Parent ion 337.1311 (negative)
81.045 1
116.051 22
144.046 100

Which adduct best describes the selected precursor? [M-H]-. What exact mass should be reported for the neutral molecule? 338.1379. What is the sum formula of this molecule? C18H18N4O3. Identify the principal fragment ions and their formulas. 144.046 C9H6NO-; 116.051 C8H6N-. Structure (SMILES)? Cn1nccc1C1OCCC1NC(=O)c1cc(O)nc2ccccc12. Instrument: Bruker timsTOF Pro 2. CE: 40 eV. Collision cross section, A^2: 181.2.
